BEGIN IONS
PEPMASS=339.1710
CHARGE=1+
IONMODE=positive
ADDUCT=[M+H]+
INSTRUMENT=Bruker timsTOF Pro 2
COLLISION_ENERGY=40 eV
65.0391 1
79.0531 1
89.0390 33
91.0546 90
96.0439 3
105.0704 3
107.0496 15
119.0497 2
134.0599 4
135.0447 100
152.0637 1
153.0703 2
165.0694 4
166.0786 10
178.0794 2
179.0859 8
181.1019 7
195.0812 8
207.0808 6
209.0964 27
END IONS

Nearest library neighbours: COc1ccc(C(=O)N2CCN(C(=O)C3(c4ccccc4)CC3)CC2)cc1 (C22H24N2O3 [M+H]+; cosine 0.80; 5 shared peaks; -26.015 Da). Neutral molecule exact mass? 338.1630. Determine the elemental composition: C20H22N2O3. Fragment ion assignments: 135.0447 C8H7O2+, 134.0599 C8H8NO+, 107.0496 C7H7O+, 91.0546 C7H7+, 89.0390 C7H5+. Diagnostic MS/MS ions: 91.0546 = benzyl/tropylium. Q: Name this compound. N-[(1-benzyl-5-oxopyrrolidin-3-yl)methyl]-3-(hydroxymethyl)benzamide. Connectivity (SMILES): O=C(NCC1CC(=O)N(Cc2ccccc2)C1)c1cccc(CO)c1.
